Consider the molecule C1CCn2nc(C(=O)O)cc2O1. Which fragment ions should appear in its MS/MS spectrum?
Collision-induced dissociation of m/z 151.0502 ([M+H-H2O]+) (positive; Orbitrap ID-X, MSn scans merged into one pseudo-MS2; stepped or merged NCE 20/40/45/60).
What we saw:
67.0288 ... 38
68.0128 ... 100
93.0445 ... 19
95.0237 ... 22
109.0147 ... 44
151.0501 ... 57
